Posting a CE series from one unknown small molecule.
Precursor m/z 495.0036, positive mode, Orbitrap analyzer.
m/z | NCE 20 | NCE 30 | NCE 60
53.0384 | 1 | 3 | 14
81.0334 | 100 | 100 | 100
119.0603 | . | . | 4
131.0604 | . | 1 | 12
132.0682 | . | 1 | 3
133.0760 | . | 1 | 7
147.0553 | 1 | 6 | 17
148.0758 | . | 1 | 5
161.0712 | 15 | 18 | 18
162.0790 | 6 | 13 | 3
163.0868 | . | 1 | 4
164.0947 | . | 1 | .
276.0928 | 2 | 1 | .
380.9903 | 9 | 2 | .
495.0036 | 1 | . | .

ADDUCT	[M+H]+
FRAGMENTS	162.0790 C9H10N2O+; 161.0712 C9H9N2O+; 147.0553 C8H7N2O+; 131.0604 C8H7N2+; 81.0334 C5H5O+; 53.0384 C4H5+
FORMULA	C20H19BrN2O4S2
SMILES	COc1ccc(C=NNS(=O)(=O)c2ccc(Br)cc2)cc1CSCc1ccco1
